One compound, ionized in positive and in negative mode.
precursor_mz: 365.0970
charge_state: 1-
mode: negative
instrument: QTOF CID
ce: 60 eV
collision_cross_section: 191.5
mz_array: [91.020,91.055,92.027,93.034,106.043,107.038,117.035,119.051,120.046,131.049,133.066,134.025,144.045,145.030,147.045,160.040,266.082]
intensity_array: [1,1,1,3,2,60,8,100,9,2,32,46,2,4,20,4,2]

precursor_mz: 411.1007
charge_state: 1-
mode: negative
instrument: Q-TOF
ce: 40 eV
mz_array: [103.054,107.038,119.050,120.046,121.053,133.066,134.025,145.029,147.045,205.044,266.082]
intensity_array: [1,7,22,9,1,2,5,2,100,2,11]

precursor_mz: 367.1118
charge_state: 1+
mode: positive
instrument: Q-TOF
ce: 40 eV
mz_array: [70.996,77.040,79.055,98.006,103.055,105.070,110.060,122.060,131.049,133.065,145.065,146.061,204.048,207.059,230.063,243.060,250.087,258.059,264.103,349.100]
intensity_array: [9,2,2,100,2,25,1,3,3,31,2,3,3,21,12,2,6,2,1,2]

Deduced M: 366.1043 from 365.0970 as [M-H]-; 366.1025 from 411.1007 as [M+HCOO]-; 366.1045 from 367.1118 as [M+H]+.
1. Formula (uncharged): C20H18N2O3S
2. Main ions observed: from the [M+HCOO]- precursor, 266.082 C16H12NO3-; 147.045 C9H7O2-; 120.046 C7H6NO-; 119.050 C8H7O-; 107.038 C6H5NO-
3. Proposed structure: O=C(Nc1cccc(OCc2cscn2)c1)C1COc2ccccc2C1
4. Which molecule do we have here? N-{3-[(1,3-thiazol-4-yl)methoxy]phenyl}-3,4-dihydro-2H-1-benzopyran-3-carboxamide
